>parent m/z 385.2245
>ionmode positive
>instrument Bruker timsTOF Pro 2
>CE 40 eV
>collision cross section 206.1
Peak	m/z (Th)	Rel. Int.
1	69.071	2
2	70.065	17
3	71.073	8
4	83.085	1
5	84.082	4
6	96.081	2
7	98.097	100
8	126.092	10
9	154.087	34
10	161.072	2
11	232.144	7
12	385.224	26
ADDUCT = [M+H]+
NEUTRAL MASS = 384.2161
PRECURSOR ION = C21H29N4O3+
FRAGMENTS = 232.144 C13H18N3O+, 126.092 C7H12NO+, 98.097 C6H12N+, 84.082 C5H10N+, 71.073 C4H9N+, 70.065 C4H8N+
DIAGNOSTIC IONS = 70.065 = pyrrolinium (proline/pyrrolidine immonium)
FORMULA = C21H28N4O3
RDBE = 10
GROUPS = lactam, tertiary amine, benzene ring, pyrrolidine
SMILES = O=C1NCCCCC1Cc1nc(-c2ccc(OCCN3CCCC3)cc2)no1
NAME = 3-[(3-{4-[2-(pyrrolidin-1-yl)ethoxy]phenyl}-1,2,4-oxadiazol-5-yl)methyl]azepan-2-one
